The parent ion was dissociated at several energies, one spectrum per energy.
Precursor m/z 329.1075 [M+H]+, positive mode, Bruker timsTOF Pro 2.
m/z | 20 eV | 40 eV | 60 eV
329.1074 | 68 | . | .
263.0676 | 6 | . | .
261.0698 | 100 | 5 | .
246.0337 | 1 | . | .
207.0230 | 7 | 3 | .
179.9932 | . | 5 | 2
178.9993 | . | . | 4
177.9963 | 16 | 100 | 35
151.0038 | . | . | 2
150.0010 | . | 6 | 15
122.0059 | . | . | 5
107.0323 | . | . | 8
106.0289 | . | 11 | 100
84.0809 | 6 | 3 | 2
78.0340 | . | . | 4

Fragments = 261.0698 C13H13N2O2S+, 177.9963 C8H4NO2S+, 150.0010 C7H4NOS+
Formula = C16H16N4O2S
Smiles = O=C(c1csc(-c2ccco2)n1)N1CCCC(n2cccn2)C1
